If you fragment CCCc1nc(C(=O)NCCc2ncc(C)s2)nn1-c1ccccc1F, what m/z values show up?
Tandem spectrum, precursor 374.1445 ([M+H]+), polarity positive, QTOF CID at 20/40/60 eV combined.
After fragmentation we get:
major (30-100%)	126.0378 232.0885 249.1151 374.1452
moderate (5-30%)	73.0112 135.0357 250.1109
minor (0-5%)	83.0297
